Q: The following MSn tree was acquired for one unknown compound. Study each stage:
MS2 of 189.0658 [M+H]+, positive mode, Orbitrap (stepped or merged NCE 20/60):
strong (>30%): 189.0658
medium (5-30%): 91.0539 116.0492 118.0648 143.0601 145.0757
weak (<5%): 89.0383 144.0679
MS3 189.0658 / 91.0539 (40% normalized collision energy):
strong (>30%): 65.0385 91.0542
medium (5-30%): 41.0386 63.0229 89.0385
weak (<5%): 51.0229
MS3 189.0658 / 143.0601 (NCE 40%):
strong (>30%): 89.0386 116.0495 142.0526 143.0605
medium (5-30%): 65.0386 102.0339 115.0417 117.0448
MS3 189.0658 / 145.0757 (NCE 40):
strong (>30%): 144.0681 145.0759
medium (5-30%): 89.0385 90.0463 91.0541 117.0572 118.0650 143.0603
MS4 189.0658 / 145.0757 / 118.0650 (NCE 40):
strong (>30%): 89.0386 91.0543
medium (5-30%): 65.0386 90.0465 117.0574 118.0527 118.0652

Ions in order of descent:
C10H9N2O2+, minus CH2O2 gives C9H7N2+
C10H9N2O2+, minus CO2 gives C9H9N2+, minus CHN gives C8H8N+
1. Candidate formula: C10H8N2O2
2. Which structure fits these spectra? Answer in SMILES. c1c(C)c(C(=O)O)cc2nccnc12
